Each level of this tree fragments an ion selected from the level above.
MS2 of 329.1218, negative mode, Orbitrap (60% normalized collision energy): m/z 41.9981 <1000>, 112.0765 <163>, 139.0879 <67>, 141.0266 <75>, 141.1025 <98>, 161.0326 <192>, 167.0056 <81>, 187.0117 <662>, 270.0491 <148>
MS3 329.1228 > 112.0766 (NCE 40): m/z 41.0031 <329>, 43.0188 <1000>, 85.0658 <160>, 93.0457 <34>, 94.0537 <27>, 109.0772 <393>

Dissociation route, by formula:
C14H16F3N4O2- -(C8H6F3N3O)-> C6H10NO-
1. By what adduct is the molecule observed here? [M-H]-
2. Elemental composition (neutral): C14H17F3N4O2
3. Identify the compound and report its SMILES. O=C1NCCN(C(=O)Nc2ccc(C(F)(F)F)nc2)C1C(C)C
